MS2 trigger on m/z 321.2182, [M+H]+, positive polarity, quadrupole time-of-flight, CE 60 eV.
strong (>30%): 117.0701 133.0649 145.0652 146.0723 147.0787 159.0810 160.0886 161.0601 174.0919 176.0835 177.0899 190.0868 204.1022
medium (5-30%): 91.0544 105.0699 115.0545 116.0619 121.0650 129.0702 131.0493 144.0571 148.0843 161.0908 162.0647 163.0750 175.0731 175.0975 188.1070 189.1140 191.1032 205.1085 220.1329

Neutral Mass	320.2100
Candidate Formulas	C18H28N2O3 (+2.9 ppm), C18H28F4 (-5.6 ppm), C11H25FN8O2 (+7.7 ppm), C23H28O (-9.7 ppm); 15 CHNOPSFCl formulas within 10 ppm
Formula	C18H28N2O3
Precursor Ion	C18H29N2O3+
Rdbe	6
Smiles	COc1cc2c(cc1OC)CCN(CCC(=O)NC(C)C)CC2
